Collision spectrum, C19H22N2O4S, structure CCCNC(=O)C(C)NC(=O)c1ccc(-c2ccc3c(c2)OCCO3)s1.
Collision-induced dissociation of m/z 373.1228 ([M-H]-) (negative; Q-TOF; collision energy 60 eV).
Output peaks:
- below 5%: 89.002,133.011,140.058,155.081,155.086
- 5-30%: 161.006,217.032
- above 30% of base peak: 129.035,189.001
